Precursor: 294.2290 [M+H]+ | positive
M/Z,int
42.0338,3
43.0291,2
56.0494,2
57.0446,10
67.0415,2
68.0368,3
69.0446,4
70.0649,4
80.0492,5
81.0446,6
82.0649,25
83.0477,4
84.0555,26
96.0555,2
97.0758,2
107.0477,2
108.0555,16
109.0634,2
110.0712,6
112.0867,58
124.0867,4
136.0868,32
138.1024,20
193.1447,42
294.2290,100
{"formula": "C15H27N5O", "fragments": "193.1447 C10H17N4+; 136.0868 C7H10N3+; 112.0867 C5H10N3+", "smiles": "CCN(CC)C(=O)CN1CCN(c2nccn2CC)CC1", "instrument": "Orbitrap ID-X, MSn scans merged into one pseudo-MS2", "collision_energy": "stepped or merged NCE 20/40/45/60"}
